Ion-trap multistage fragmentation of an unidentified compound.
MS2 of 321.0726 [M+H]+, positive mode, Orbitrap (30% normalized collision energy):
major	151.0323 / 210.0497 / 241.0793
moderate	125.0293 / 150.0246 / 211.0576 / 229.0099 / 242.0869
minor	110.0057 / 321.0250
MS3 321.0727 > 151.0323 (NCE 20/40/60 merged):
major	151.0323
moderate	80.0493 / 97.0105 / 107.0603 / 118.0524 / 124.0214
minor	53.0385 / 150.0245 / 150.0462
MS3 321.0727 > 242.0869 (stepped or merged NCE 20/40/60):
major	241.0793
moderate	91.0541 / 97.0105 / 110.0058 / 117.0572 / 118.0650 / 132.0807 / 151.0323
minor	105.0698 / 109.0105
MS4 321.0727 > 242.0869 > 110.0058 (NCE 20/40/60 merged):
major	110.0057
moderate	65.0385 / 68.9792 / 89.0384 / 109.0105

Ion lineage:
C15H17N2O2S2+ -(C8H10O2S)-> C7H7N2S+
C15H17N2O2S2+ -(CH3O2S)-> C14H14N2S+ -(C9H10N)-> C5H4NS+
Question: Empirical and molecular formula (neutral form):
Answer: C15H16N2O2S2
Question: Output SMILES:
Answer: C1(c2ccccc2C)CC(c2cccs2)=NN1S(C)(=O)=O
